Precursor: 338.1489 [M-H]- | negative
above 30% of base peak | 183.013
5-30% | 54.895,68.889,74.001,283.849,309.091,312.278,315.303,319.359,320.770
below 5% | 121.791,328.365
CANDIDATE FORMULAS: C17H20F3N3O (+1.0 ppm), C14H30ClN3S2 (-2.3 ppm), C11H25N5O5S (-4.3 ppm), C20H19F2N3 (+4.3 ppm), C13H27FN3O2PS (+4.8 ppm); 45 CHNOPSFCl formulas within 10 ppm
FORMULA: C17H20F3N3O
RDBE: 8
SMILES: c1cc(CC(CC)C(=O)NCc2ccnn2C)ccc1C(F)(F)F
INSTRUMENT: Bruker timsTOF Pro 2
COLLISION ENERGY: 60 eV
CCS: 196.1
